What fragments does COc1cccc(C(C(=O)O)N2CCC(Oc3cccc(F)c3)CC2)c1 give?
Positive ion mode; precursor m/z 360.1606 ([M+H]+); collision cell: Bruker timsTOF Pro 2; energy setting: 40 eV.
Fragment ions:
strong (>30%): 109.0652 [C7H9O+] 165.0550 [C9H9O3+]
medium (5-30%): 82.0655 [C5H8N+] 84.0812 [C5H10N+] 94.0417 [C6H6O+] 137.0599 [C8H9O2+] 196.1136 [C11H15FNO+] 314.1561 [C19H21FNO2+]
weak (<5%): 77.0391 [C6H5+] 107.0497 121.0653 [C8H9O+] 123.0445 [C7H7O2+] 133.0289 [C8H5O2+] 202.1231 [C13H16NO+]
